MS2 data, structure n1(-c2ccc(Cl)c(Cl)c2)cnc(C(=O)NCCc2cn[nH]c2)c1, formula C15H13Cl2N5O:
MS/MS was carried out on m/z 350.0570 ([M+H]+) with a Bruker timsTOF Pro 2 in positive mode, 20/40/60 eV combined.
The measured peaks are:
(95.061,13) = C5H7N2+
(144.961,4) = C6H3Cl2+
(147.996,3)
(156.961,3)
(171.972,7)
(176.014,9)
(183.972,15)
(204.009,5)
(210.983,3) = C9H5Cl2N2+
(238.978,100) = C10H5Cl2N2O+
(256.989,9)
(350.058,23) = C15H14Cl2N5O+
